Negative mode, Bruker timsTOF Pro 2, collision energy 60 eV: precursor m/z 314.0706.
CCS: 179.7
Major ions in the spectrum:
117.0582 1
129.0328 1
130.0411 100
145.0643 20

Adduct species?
[M-H]-
Predicted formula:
C16H14ClN3O2
Note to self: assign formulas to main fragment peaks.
130.0411 C7H4N3-
Hydrogen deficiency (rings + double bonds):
11
Molecular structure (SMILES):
Cc1cc(C(=O)O)c2c(C)nn(Cc3ccccc3Cl)c2n1
